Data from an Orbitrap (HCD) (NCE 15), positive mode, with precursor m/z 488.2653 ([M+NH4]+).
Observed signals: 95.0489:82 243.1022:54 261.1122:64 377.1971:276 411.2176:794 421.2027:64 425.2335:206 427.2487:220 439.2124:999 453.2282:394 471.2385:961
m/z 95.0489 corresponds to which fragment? C6H7O+
Mass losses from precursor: H3N (ammonia from the adduct) to 471.2385
Proposed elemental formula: C27H34O7
Which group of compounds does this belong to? Prenol lipids / Triterpenoids
Assign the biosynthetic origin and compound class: Terpenoids > Triterpenoids > Limonoids
Q: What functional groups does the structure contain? ester, lactone, ketone, methoxy, furan
Candidate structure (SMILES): C=C1C2CCC3(C)C(c4ccoc4)OC(=O)CC13OC1CC(=O)C(C)(C)C(CC(=O)OC)C12C
Proposed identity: Methyl angolensate
Source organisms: Swietenia mahagoni, Khaya senegalensis and 7 more
